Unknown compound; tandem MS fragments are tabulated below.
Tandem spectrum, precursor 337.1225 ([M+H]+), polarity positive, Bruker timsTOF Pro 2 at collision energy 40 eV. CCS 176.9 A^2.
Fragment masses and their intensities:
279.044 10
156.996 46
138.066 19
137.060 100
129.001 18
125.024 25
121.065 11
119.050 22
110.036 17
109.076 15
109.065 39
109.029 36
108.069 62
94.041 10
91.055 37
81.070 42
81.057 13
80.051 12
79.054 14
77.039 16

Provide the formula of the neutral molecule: C16H20N2O4S. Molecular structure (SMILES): CCOc1ccc(OCC)c(S(=O)(=O)Nc2cccc(C)n2)c1.
